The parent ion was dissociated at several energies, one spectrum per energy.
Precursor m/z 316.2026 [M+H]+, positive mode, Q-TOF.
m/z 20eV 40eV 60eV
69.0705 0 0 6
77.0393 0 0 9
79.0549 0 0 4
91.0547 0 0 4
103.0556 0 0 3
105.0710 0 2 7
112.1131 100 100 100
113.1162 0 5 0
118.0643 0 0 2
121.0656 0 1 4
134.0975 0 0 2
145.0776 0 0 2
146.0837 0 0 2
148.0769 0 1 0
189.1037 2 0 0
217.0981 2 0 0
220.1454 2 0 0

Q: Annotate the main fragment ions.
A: 112.1131 C7H14N+
Q: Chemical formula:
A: C18H25N3O2
Q: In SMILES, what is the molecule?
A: Cc1cc(C)cc(OCc2noc(CN(C)C3CCCC3)n2)c1
